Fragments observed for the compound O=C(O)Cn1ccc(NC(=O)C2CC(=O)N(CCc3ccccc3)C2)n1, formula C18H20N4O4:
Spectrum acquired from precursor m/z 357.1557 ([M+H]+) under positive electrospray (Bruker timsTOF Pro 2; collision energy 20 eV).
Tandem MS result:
357.157 355
224.067 999
178.062 44
142.062 108
134.097 674
105.070 108
Collision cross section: 182.2
